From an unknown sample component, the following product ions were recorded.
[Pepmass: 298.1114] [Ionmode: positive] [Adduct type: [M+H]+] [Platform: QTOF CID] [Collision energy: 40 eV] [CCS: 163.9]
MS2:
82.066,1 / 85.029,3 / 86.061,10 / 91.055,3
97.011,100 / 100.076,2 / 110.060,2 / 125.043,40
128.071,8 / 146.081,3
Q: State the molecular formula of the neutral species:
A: C14H19NO4S
Q: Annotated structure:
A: CC(Cc1cccs1)C(=O)N1CCOC(CC(=O)O)C1
